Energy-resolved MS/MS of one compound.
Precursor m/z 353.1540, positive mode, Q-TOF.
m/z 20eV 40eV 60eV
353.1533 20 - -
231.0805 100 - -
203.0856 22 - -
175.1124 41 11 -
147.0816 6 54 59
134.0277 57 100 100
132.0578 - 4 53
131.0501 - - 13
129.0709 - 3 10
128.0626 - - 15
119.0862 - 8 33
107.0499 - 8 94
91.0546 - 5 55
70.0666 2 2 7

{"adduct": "[M+H]+", "fragments": "175.1124 C12H15O+, 147.0816 C10H11O+, 134.0277 C4H8NO2S+, 132.0578 C9H8O+, 131.0501 C9H7O+, 128.0626 C10H8+, 119.0862 C9H11+, 107.0499 C7H7O+", "formula": "C17H24N2O4S", "smiles": "CCOc1ccc(C2CCCN2C(=O)CN2CCCS2(=O)=O)cc1"}
